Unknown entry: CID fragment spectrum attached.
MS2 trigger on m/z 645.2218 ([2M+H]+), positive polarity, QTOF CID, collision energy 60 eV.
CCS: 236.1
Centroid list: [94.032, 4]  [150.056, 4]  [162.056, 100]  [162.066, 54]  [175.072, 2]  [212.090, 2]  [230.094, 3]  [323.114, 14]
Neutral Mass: 322.1066
Precursor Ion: C34H29N8O6+
Fragments: 323.114 C17H15N4O3+, 162.066 C8H8N3O+, 162.056 C9H8NO2+, 150.056 C8H8NO2+
Formula: C17H14N4O3
Rdbe: 13
Groups: benzene ring; furan
Smiles: Cc1oc(-c2ccco2)nc1COc1cccc(-n2cncn2)c1
